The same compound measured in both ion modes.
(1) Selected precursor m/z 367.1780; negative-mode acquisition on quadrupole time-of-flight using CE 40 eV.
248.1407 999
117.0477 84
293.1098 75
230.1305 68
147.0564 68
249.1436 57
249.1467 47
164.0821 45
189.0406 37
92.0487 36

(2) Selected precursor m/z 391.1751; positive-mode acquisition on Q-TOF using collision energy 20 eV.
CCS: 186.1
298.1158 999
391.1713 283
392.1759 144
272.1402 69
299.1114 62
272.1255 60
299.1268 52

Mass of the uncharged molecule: 368.1853 from 367.1780 as [M-H]-, 368.1859 from 391.1751 as [M+Na]+.
1. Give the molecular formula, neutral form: C20H24N4O3
2. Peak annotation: from the [M-H]- precursor, 248.1407 C13H18N3O2-; 230.1305 C13H16N3O-; 164.0821 C8H10N3O-; 147.0564 C8H7N2O-; 117.0477 C7H5N2-
3. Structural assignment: O=C(CNc1ccccc1N1CCC(O)CC1)NC(=O)Nc1ccccc1
4. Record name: 3-(2-{[2-(4-hydroxypiperidin-1-yl)phenyl]amino}acetyl)-1-phenylurea
